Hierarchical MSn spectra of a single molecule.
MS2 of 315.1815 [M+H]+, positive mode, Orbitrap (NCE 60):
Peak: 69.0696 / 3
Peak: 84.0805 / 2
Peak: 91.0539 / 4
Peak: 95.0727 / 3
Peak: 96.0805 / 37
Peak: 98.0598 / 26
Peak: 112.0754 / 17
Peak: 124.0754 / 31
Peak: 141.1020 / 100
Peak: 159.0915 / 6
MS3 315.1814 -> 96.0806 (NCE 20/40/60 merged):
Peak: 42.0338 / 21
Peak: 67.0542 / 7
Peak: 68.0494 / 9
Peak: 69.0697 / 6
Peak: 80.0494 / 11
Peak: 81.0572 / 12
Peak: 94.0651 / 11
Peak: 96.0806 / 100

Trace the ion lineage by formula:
C17H23N4O2+ -(C11H13N3O2)-> C6H10N+
Question: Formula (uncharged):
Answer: C17H22N4O2
Question: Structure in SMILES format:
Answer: NC(=O)C1CCN(CC(=O)N2N=CCC2c2ccccc2)CC1
